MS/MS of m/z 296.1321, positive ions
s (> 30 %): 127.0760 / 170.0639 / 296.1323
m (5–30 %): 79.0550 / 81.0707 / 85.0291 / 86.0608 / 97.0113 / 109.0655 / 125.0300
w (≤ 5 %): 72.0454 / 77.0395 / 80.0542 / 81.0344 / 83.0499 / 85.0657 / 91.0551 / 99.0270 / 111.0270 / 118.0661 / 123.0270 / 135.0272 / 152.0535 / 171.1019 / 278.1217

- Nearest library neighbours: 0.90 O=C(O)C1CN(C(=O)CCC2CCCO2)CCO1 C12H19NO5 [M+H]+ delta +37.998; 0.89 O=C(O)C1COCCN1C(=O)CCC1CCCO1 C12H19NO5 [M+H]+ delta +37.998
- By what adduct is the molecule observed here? [M+H]+
- Molecular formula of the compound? C15H21NO3S
- Predicted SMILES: C1CCC(CCC(=O)N2CCOC(c3cccs3)C2)O1
- MS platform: Bruker timsTOF Pro 2
- CE: 20/40/60 eV combined
- CCS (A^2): 169.6
